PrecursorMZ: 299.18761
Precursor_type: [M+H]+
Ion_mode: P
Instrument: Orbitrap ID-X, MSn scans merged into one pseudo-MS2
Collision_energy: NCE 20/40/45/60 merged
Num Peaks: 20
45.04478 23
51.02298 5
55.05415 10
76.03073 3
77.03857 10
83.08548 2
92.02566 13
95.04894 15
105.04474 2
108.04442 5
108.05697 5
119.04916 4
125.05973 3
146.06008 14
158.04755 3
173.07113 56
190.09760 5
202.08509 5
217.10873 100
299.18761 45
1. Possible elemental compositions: C14H23FN4O2 (-0.6 ppm), C16H27ClN2O (-2.9 ppm), C17H22N4O (+3.3 ppm); 8 CHNOPSFCl formulas within 5 ppm
2. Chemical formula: C17H22N4O
3. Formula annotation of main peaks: 217.10873 C11H13N4O+, 95.04894 C6H7O+, 92.02566 C6H4O+
4. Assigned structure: COc1ccc(Nc2cc(NC3CCCCC3)ncn2)cc1
5. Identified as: VUT-MK142
